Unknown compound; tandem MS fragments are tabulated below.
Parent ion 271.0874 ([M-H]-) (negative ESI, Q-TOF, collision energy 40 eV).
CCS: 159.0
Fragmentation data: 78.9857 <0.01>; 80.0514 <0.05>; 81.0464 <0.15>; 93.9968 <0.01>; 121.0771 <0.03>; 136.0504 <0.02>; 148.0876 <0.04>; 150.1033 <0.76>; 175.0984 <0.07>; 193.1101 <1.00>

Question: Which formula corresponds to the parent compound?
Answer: C10H16N4O3S
Question: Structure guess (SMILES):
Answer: CS(=O)(=O)N1CCCC(c2cc(C(N)=O)[nH]n2)C1
Question: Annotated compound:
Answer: 3-(1-methanesulfonylpiperidin-3-yl)-1H-pyrazole-5-carboxamide
